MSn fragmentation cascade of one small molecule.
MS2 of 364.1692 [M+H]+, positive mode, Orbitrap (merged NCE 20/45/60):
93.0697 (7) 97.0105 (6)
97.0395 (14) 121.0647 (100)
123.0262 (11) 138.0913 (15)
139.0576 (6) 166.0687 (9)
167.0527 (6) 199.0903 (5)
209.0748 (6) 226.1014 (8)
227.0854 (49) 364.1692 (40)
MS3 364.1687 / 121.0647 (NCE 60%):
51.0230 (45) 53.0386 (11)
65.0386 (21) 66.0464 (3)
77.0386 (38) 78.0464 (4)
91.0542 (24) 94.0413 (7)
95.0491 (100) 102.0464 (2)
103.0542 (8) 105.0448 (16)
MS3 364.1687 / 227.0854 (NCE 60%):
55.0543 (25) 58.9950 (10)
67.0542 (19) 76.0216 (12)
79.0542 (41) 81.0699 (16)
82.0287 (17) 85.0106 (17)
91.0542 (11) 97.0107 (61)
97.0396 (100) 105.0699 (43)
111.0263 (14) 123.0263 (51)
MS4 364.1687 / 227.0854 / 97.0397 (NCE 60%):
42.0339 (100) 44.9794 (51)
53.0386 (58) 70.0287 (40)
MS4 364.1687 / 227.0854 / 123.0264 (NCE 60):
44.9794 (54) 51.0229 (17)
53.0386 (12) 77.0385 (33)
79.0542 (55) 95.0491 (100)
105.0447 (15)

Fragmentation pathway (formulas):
C18H26N3O3S+, minus C10H17N3O2S gives C8H9O+
Formula: C18H25N3O3S
Smiles: O=C(CCCCC1SCC2NC(=O)NC21)NCCc1ccc(O)cc1
Name: Biotinyl tyramide
